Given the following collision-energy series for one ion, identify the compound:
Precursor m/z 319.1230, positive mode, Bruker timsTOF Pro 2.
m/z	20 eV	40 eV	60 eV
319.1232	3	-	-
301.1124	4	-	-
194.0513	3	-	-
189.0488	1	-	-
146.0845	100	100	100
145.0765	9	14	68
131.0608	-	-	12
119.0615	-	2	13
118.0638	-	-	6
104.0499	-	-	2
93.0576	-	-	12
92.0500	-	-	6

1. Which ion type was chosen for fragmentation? [M+H]+
2. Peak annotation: 146.0845 C9H10N2+, 145.0765 C9H9N2+, 131.0608 C8H7N2+, 119.0615 C7H7N2+
3. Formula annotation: C15H18N4O2S
4. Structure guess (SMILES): Cc1cccn2cc(CS(=O)Cc3noc(C(C)C)n3)nc12
